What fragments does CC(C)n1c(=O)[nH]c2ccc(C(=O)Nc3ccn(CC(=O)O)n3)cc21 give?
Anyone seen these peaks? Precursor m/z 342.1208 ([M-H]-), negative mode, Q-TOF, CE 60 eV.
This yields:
131.025,0.172
131.061,0.071
132.033,0.575
133.041,1.000
158.036,0.074
159.019,0.028
174.080,0.049
175.039,0.041
175.087,0.056
176.046,0.061
255.076,0.030
256.085,0.028
